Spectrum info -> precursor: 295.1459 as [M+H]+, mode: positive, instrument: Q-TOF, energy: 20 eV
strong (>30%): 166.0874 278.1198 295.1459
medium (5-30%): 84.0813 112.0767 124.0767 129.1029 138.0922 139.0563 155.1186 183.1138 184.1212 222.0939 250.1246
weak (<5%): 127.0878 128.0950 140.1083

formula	C15H19FN2O3
precursor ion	C15H20FN2O3+
fragments	278.1198 C15H17FNO3+; 250.1246 C14H17FNO2+; 184.1212 C9H16N2O2+; 139.0563 C8H8FO+; 112.0767 C6H10NO+
smiles	O=C(N)C1CCCN(C(=O)C(C)Oc2ccc(F)cc2)C1
